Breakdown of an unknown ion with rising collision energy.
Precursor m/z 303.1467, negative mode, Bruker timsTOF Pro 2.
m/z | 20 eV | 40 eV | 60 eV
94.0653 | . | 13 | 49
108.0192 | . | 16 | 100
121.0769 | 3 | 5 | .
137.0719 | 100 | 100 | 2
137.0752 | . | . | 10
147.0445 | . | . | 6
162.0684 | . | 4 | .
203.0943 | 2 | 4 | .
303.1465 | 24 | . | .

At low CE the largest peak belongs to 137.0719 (C7H9N2O-); by high CE, 108.0192 (C4H2N3O-) is largest.
{"adduct": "[M-H]-", "fragments": "137.0719 C7H9N2O-, 108.0192 C4H2N3O-, 94.0653 C6H8N-", "formula": "C15H20N4O3", "smiles": "c1cn(C(CCC)C(=O)O)nc1NC(=O)c1ccc(C)n1C"}
